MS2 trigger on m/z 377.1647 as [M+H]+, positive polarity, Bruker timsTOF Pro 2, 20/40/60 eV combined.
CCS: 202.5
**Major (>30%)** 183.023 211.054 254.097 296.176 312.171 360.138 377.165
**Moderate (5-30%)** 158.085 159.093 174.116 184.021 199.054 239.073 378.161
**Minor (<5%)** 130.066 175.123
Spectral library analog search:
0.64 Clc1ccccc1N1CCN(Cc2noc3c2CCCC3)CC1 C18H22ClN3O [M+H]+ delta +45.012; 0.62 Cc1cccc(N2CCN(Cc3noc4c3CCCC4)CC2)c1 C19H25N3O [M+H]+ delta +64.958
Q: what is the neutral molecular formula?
C18H24N4O3S
What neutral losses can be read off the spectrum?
H3N (ammonia) to 360.138
Anyone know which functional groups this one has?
tertiary amine, aniline nitrogen, sulfonamide, benzene ring, piperazine
Best-matching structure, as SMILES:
NS(=O)(=O)c1ccc(N2CCN(Cc3noc4c3CCCC4)CC2)cc1
Substance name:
4-{4-[(4,5,6,7-tetrahydro-1,2-benzoxazol-3-yl)methyl]piperazin-1-yl}benzene-1-sulfonamide
